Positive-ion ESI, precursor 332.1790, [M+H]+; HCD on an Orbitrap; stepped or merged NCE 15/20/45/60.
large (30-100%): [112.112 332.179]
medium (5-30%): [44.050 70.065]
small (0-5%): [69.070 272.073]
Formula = C18H25N3OS
Groups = amide; tertiary amine; nitrile; piperidine; thiophene
Smiles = CC1CCN(CC(=O)Nc2sc3c(c2C#N)C(C)CCC3)CC1
